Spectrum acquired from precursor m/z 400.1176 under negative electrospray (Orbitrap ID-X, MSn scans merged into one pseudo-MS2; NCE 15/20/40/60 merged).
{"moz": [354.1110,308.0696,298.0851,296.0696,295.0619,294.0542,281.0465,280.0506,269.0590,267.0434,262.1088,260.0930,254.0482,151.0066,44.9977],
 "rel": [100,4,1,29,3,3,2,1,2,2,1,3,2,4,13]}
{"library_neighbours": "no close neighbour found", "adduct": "[M+HCOO]-", "formula": "C18H18ClN5O", "fragments": "354.1110 C18H17ClN5O-; 308.0696 C16H11ClN5-; 296.0696 C15H11ClN5-", "class": "Benzenoids > Benzene and substituted derivatives > Aniline and substituted anilines", "smiles": "c1cnc(Nc2cccc(Cl)c2)nc1-c1ccnc(NCCCO)c1"}
